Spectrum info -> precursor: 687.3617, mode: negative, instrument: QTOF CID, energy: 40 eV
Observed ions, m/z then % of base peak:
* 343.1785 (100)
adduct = [2M-H]-
formula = C18H24N4O3
precursor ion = C36H47N8O6-
fragments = 343.1785 C18H23N4O3-
